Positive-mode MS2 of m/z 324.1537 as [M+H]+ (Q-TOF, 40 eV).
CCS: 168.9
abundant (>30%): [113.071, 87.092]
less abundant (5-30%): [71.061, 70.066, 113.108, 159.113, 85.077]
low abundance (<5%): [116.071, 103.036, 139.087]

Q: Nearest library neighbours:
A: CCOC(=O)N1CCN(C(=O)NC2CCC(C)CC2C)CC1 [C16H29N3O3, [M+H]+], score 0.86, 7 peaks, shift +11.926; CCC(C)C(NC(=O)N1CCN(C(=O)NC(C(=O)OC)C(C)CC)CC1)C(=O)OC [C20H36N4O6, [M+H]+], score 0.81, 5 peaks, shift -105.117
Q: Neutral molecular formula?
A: C13H20F3N3O3
Q: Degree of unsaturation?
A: 4
Q: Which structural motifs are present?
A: amide; alcohol; urea; piperazine; trifluoromethyl
Q: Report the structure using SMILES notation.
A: CC(O)C(=O)N1CCN(C(=O)NC(C2CC2)C(F)(F)F)CC1
